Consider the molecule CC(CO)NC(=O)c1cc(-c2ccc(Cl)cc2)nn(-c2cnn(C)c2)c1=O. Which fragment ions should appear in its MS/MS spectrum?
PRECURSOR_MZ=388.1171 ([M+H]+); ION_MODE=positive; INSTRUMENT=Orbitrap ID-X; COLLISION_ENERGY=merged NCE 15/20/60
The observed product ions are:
388.1184:6|370.1079:23|285.0547:7|217.0171:7|190.0056:5|133.0508:10|120.0555:14|58.0650:100
